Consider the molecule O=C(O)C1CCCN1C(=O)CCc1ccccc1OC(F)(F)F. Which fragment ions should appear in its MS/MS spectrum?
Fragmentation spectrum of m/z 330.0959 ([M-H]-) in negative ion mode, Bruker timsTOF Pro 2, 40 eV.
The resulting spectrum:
Mass Height
114.056 100.0
84.991 13.4
Ion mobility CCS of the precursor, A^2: 172.5
